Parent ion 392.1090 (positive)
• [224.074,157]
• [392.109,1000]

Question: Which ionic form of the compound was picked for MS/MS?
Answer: [M+H]+
Question: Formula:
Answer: C18H21N3O3S2
Question: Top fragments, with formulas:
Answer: 224.074 C11H14NO2S+
Question: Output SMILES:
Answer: Cc1ccc(S(=O)(=O)N2CCCC2C(=O)Nc2nc3c(s2)CCC3)cc1
Question: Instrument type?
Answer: Orbitrap ID-X
Question: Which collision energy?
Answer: 15% (normalized)
